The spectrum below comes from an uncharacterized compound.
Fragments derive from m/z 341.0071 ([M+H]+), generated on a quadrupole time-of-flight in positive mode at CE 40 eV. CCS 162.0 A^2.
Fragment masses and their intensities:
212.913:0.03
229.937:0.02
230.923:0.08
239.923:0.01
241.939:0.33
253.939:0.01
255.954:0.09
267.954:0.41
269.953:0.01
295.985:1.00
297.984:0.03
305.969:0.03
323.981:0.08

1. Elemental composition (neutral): C12H13BrN4OS
2. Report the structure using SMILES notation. C1CC(C(N)=O)CN(c2ncc3scc(Br)c3n2)C1
